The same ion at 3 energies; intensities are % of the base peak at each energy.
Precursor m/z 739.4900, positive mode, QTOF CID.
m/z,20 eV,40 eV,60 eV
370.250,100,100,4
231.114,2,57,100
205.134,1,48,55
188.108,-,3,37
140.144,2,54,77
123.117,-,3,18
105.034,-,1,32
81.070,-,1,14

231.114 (C13H15N2O2+) becomes the base peak at high energy, while 370.250 (C22H32N3O2+) holds that role at low energy.
ADDUCT	[2M+H]+
FORMULA	C22H31N3O2
SMILES	O=C(NC1CCN(C(=O)c2ccccc2)CC1)NC1CC1C1CCCCC1
